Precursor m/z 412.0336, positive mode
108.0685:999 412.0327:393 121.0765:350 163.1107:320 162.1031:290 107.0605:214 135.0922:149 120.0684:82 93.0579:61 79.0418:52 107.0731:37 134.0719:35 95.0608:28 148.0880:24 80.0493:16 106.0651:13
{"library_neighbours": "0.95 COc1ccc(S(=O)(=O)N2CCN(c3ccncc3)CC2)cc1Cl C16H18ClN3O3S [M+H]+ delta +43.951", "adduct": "[M+H]+", "formula": "C16H18BrN3O3S", "fragments": "162.1031 C9H12N3+, 135.0922 C8H11N2+, 121.0765 C7H9N2+, 108.0685 C6H8N2+, 107.0605 C6H7N2+", "groups": "methoxy; sulfonamide; benzene ring; pyridine; piperazine; aryl bromide", "smiles": "COc1ccc(S(=O)(=O)N2CCN(c3ccncc3)CC2)cc1Br", "instrument": "Bruker timsTOF Pro 2", "collision_energy": "40 eV", "ccs": "191.1"}
